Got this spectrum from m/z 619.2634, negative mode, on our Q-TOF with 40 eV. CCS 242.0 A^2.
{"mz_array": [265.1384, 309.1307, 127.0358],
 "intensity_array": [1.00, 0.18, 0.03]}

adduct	[2M-H]-
formula	C15H22N2O3S
precursor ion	C30H43N4O6S2-
fragments	265.1384 C14H21N2OS-
smiles	N(Cc1nc(C(=O)O)c(C)s1)C(=O)CC1CCCC(C)C1
